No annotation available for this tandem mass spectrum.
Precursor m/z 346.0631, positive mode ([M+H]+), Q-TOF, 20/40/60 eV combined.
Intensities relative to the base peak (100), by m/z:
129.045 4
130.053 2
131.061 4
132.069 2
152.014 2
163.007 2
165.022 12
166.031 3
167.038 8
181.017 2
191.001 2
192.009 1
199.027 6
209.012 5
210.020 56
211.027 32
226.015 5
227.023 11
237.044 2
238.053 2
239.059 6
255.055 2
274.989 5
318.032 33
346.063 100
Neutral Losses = C2H4 (ethylene) to 318.032
Formula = C13H16ClN3O4S
Smiles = CCOC(=O)c1c(Cl)c2ncc(S(=O)(=O)N(C)C)cc2n1C
